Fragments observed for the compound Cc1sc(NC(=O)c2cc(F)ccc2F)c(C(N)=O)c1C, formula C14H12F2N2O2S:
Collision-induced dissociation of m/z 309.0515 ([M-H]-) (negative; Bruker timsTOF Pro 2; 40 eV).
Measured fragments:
ProductMz	RelativeIntensity	annotation
291.040	310	C14H9F2N2OS-
246.038	48
195.023	133	C8H7N2O2S-
152.017	625	C7H6NOS-
151.033	34
124.023	200	C6H6NS-
118.031	43
113.021	1000	C6H3F2-
93.014	896	C6H2F-
73.008	79	C6H-
Collision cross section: 165.6
